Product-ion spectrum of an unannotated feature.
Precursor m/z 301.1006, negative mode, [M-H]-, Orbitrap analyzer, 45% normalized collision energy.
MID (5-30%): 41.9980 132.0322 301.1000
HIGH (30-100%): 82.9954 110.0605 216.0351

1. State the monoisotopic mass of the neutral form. 302.1089
2. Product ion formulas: 216.0351 C11H8N2OS-; 132.0322 C7H4N2O-; 110.0605 C6H8NO-; 82.9954 C4H3S-; 41.9980 CNO-
3. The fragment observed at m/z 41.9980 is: CNO-
4. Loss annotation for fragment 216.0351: C5H9O
5. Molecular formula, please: C16H18N2O2S
6. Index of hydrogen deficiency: 9
7. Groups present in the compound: amide; pyridine; thiophene
8. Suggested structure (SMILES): O=C(NC(c1cccnc1)C1CCOCC1)c1ccsc1
